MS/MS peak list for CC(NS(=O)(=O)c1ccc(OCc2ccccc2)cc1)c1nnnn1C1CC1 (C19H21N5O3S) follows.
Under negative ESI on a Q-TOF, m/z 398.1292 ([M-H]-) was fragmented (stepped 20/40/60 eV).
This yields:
81.0466 | 50; 92.0273 | 2; 93.0353 | 2; 106.0430 | 7; 108.0219 | 3; 155.9895 | 3; 214.0404 | 5; 288.0705 | 30; 292.0513 | 4; 307.0748 | 18; 398.1297 | 100
